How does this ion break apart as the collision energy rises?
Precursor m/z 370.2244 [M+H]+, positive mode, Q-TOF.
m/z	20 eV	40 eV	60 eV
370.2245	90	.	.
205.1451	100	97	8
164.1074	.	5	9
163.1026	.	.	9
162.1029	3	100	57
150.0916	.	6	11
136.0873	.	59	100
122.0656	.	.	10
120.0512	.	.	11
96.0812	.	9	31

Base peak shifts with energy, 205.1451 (C11H17N4+) first, then 136.0873 (C7H10N3+) at the top of the ramp.
Question: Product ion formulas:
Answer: 205.1451 C11H17N4+; 162.1029 C9H12N3+; 150.0916 C9H12NO+; 136.0873 C7H10N3+; 96.0812 C6H10N+
Question: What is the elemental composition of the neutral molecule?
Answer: C20H27N5O2
Question: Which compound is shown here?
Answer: 2-[3-(4-cyclopropyl-4H-1,2,4-triazol-3-yl)piperidin-1-yl]-N-(2-ethoxyphenyl)acetamide
Question: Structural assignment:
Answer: CCOc1ccccc1NC(=O)CN1CCCC(c2nncn2C2CC2)C1
